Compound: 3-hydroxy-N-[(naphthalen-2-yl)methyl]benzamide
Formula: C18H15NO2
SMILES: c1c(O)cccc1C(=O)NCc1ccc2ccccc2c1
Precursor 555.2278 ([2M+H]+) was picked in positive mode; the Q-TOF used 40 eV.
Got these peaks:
107.050:58|121.029:224|141.069:999|150.054:39|278.117:101
